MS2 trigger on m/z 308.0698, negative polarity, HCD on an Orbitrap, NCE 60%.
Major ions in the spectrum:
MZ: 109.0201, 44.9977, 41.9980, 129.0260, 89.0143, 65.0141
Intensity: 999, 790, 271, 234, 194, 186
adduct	[M+HCOO]-
formula	C9H11F2N3O4
smiles	Nc1ccn(C2OC(CO)C(O)C2(F)F)c(=O)n1
name	gemcitabine
main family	Trichocomaceae
